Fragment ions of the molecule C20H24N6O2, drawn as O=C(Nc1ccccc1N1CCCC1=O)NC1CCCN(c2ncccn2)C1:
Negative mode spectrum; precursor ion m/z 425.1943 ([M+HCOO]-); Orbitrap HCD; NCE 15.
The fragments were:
mz,intensity
44.998,70
157.077,4
175.087,35
379.189,100
